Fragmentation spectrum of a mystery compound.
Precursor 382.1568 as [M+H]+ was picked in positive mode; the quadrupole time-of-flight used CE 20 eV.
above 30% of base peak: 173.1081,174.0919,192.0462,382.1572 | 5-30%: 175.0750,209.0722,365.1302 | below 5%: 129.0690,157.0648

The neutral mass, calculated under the [M+H]+ assumption, is 382.1568 - 1.0073 = 381.1495 Da.
Elemental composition C21H20FN3O3 (+1.7 ppm, RDBE 13), picked from 99 formulas within 10 ppm.
Assign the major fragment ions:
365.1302 C21H18FN2O3+, loss of ammonia (H3N)
209.0722 C10H10FN2O2+, loss of C11H11NO
192.0462 C10H7FNO2+, loss of C11H14N2O
Suggested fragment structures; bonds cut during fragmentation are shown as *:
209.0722 *NC(=O)c1cc2c(cc1F)NC(=O)CC2
192.0462 *C(=O)c1cc2c(cc1F)NC(=O)CC2
Compound: rac-7-fluoro-2-oxo-N-[(2R,3S)-6-oxo-2-phenylpiperidin-3-yl]-1,2,3,4-tetrahydroquinoline-6-carboxamide. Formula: C21H20FN3O3. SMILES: C(=O)(NC1CCC(=O)NC1c1ccccc1)c1cc2c(cc1F)NC(=O)CC2.
